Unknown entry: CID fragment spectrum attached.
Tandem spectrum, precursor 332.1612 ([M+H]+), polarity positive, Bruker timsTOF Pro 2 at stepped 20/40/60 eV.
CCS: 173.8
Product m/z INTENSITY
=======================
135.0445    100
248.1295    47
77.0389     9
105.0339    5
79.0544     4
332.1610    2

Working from [M+H]+: M = 332.1612 - 1.0073 = 331.1539 Da.
For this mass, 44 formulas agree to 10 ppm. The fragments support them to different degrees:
C10H21N9O2S +0.1 ppm, 100%
C14H22FN3O5 -1.3 ppm, 100%
C17H21N3O4 +2.2 ppm, 100%
C12H22ClN7O2 +4.7 ppm, 100%
C11H22N7O3P +5.3 ppm, 100%
Tied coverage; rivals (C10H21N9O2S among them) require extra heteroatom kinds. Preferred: C17H21N3O4, +2.2 ppm, RDBE 9.
Fragment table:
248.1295 C14H18NO3+, loss of C3H4N2O
135.0445 C8H7O2+, loss of C9H15N3O2
105.0339 C7H5O+, loss of C10H17N3O3
79.0544 C6H7+, loss of C11H15N3O4
77.0389 C6H5+, loss of C11H17N3O4; phenyl
Annotation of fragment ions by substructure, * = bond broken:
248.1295 *C(NCc1cccc2c1OCO2)C1CCOCC1
135.0445 *Cc1cccc2c1OCO2
Compound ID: [(1,3-dioxaindan-4-yl)methyl][(3-methyl-1,2,4-oxadiazol-5-yl)(oxan-4-yl)methyl]amine; molecular formula C17H21N3O4; SMILES O1COc2c(CNC(c3nc(C)no3)C3CCOCC3)cccc21
